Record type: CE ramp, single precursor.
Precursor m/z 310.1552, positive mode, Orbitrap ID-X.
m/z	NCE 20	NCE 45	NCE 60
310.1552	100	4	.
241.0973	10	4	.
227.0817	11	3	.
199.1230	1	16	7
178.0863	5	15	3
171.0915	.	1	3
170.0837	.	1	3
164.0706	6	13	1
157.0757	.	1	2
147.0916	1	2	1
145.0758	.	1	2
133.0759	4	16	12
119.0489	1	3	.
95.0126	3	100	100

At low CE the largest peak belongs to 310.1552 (C18H20N3O2+); by high CE, 95.0126 (C5H3O2+) is largest.
1. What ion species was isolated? [M+H]+
2. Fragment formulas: 199.1230 C13H15N2+; 178.0863 C10H12NO2+; 164.0706 C9H10NO2+; 133.0759 C8H9N2+; 95.0126 C5H3O2+
3. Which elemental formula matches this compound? C18H19N3O2
4. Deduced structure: Cn1c(C2CCCCN2C(=O)c2ccco2)nc2ccccc21
5. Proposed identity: furan-2-yl[2-(1-methyl-1H-benzimidazol-2-yl)piperidin-1-yl]methanone
